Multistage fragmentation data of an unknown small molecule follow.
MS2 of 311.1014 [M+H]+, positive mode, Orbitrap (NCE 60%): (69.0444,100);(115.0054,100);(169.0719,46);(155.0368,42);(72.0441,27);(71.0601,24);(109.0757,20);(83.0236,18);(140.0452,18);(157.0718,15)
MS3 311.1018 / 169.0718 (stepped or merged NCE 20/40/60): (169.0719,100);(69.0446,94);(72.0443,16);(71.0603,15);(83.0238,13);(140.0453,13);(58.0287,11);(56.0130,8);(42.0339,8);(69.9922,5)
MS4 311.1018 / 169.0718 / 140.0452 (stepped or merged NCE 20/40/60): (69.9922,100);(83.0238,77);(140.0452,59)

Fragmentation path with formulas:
C12H16ClN6O2+, minus C6H7ClN2 gives C6H9N4O2+, minus CH3N gives C5H6N3O2+
{"formula": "C12H15ClN6O2", "smiles": "COc1nc(OC)nc(N2CC(Cn3cc(Cl)cn3)C2)n1"}
